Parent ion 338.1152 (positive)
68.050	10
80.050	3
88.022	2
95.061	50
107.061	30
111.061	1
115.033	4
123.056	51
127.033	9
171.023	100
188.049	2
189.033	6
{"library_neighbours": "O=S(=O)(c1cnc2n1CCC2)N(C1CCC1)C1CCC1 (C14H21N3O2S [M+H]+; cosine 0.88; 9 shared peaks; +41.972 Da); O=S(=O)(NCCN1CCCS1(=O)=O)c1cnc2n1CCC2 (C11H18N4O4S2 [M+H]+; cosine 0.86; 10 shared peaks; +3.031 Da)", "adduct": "[M+H]+", "candidate_formulas": "C9H22Cl2FN5O3 (-1.3 ppm), C12H21Cl2N5O2 (+2.1 ppm), C13H18F3N3O2S (+2.2 ppm), C13H21FNO6P (-3.3 ppm), C15H19ClF3NO2 (+6.8 ppm); 71 CHNOPSFCl formulas within 10 ppm", "formula": "C13H18F3N3O2S", "fragments": "171.023 C6H7N2O2S+; 115.033 C4H7N2S+", "groups": "sulfonamide, imidazole, trifluoromethyl", "smiles": "O=S(=O)(NC1(C(F)(F)F)CCCCC1)c1cnc2n1CCC2", "name": "N-[1-(trifluoromethyl)cyclohexyl]-5H,6H,7H-pyrrolo[1,2-a]imidazole-3-sulfonamide", "instrument": "Bruker timsTOF Pro 2", "collision_energy": "40 eV", "ccs": "171.7"}
